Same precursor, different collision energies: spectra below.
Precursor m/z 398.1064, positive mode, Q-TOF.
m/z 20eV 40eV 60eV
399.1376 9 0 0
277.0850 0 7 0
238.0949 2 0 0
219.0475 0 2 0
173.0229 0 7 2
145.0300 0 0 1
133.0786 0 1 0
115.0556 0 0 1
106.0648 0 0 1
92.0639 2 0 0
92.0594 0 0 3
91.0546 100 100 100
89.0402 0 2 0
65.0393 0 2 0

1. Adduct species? [M+H]+
2. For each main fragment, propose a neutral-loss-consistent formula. 91.0546 C7H7+
3. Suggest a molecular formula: C21H19NO5S
4. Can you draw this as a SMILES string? O=C(c1cc2ccccc2oc1=O)N(Cc1ccccc1)C1CCS(=O)(=O)C1
